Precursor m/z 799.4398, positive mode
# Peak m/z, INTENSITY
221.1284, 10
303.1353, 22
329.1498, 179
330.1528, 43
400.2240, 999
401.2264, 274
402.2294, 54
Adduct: [2M+H]+
Formula: C22H29N3O4
Fragments: 400.2240 C22H30N3O4+, 329.1498 C18H21N2O4+
Smiles: COc1ccc(C(=O)N2CCCC2)cc1NC(=O)C1CC(=O)N(C2CCCC2)C1
Instrument: Bruker timsTOF Pro 2
Collision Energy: 40 eV
Ccs: 280.1
